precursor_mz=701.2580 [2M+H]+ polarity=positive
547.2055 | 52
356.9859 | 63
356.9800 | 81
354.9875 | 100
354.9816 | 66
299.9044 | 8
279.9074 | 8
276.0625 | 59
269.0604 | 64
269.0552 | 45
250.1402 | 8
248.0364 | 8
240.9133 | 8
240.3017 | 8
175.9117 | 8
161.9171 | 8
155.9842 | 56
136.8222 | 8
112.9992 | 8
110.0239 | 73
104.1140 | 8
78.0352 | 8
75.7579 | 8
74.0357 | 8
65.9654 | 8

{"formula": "C15H19ClN6O2", "smiles": "Cn1nnnc1CNC(=O)c1cnc(OC2CCCCC2)c(Cl)c1", "name": "5-chloro-6-(cyclohexyloxy)-N-[(1-methyl-1H-1,2,3,4-tetrazol-5-yl)methyl]pyridine-3-carboxamide", "instrument": "Bruker timsTOF Pro 2", "collision_energy": "40 eV", "ccs": "286.7"}
